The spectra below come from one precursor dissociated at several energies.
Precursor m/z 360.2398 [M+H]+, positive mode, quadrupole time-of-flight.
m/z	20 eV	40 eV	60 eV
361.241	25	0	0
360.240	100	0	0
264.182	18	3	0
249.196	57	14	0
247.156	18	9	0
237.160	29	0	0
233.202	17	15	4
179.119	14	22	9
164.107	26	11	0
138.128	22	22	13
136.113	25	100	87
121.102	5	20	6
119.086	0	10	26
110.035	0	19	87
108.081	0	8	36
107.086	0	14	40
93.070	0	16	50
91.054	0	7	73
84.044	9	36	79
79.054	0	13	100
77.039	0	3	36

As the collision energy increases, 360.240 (C19H30N5O2+) gives way to 79.054 (C6H7+) as the dominant ion.
Fragments	264.182 C13H22N5O+, 249.196 C15H25N2O+, 247.156 C13H19N4O+, 237.160 C13H21N2O2+, 233.202 C15H25N2+, 179.119 C10H15N2O+, 164.107 C10H14NO+, 138.128 C9H16N+
Formula	C19H29N5O2
Smiles	Cc1n[nH]nc1C(=O)N1CCC2(CCCC2NC(=O)CC2CC2C)CC1
